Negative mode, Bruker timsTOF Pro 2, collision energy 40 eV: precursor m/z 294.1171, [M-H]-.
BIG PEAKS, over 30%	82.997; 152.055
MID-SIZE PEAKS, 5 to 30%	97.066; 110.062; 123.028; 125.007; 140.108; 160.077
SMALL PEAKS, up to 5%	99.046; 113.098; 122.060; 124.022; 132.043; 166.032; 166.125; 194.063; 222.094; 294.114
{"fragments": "166.125 C10H16NO-, 160.077 C10H10NO-, 152.055 C8H10NS-, 140.108 C8H14NO-, 123.028 C7H7S-, 110.062 C6H8NO-, 97.066 C6H9O-, 82.997 C4H3S-", "formula": "C15H21NO3S", "groups": "carboxylic acid, amide, pyrrolidine, thiophene", "smiles": "CC(C)(CC(=O)O)CC(=O)N1CCCC1c1cccs1"}
